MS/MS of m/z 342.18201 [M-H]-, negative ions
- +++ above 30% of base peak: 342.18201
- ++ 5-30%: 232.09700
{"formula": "C19H25N3O3", "fragments": "232.09700 C13H14NO3-", "groups": "ester, ketone, pyrazole", "smiles": "CCOC(=O)C1=C(C)NC2=C(C(=O)CCC2)C1c1cnn(CC)c1C", "instrument": "Orbitrap ID-X", "collision_energy": "NCE 20%"}
